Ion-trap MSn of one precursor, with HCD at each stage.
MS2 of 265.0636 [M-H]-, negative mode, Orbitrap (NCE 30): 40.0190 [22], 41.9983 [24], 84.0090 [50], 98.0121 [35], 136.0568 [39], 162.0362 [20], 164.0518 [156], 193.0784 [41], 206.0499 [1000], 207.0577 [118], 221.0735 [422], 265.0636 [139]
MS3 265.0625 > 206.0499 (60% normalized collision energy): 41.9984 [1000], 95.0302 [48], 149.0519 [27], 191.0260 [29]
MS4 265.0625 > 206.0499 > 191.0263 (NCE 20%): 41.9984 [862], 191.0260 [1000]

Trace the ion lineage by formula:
C12H10FN2O4- -(C2H3O2)-> C10H7FN2O2- -(CH3)-> C9H4FN2O2-
1. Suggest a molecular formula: C12H11FN2O4
2. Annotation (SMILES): CC1(c2ccc(F)cc2)NC(=O)N(CC(=O)O)C1=O
